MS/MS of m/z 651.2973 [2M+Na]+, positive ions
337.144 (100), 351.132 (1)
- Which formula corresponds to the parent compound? C17H19FN4O
- What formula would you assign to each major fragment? 337.144 C17H19FN4NaO+
- Which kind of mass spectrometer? Bruker timsTOF Pro 2
- Which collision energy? stepped 20/40/60 eV
- Collision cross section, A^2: 248.4
